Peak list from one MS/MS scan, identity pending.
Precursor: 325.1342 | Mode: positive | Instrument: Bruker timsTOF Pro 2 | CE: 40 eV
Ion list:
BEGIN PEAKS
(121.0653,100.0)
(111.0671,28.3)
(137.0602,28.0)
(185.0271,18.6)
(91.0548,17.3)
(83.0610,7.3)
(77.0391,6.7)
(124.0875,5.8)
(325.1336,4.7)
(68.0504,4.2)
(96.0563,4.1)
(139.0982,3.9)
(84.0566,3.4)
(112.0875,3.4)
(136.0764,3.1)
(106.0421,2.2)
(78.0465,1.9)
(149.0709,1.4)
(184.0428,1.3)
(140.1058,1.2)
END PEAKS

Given [M+H]+, one obtains M = 325.1342 - 1.0073 = 324.1269 Da.
Of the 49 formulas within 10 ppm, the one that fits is C14H20N4O3S (+4.0 ppm, RDBE 7).
The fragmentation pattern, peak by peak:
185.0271 C8H9O3S+, loss of C6H12N4
121.0653 C8H9O+, loss of C6H12N4O2S
111.0671 C4H7N4+, loss of C10H14O3S
91.0548 C7H7+, loss of C7H14N4O3S
77.0391 C6H5+, loss of C8H16N4O3S; phenyl
Proposed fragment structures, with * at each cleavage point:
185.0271 *S(=O)(=O)c1ccc(OC)cc1C
121.0653 *c1ccc(OC)cc1C
111.0671 *NCc1c(C)nnn1*
91.0548 *c1ccc(*)c(C)c1
Answer: N-[(1-ethyl-4-methyl-1H-1,2,3-triazol-5-yl)methyl]-4-methoxy-2-methylbenzene-1-sulfonamide; C14H20N4O3S; CCn1nnc(C)c1CNS(=O)(=O)c1ccc(OC)cc1C
